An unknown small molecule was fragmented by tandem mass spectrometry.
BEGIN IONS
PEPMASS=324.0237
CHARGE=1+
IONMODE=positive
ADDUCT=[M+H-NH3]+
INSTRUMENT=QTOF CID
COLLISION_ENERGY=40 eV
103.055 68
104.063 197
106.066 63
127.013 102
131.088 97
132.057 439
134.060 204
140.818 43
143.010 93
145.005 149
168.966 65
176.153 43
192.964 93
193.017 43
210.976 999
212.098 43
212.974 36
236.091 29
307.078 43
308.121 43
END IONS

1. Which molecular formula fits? C14H17BrN2O3
2. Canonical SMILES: O=C(N)C1(NC(=O)c2cc(Br)ccc2CC)CCOC1
